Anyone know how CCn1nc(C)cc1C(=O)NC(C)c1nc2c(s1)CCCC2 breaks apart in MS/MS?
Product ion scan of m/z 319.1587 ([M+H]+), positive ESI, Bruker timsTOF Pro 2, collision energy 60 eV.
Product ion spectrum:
[166.069,81] <C9H12NS+>, [138.038,100] <C7H8NS+>, [113.042,12], [109.040,22] <C5H5N2O+>, [85.011,10], [79.054,41], [77.039,25], [70.995,8]
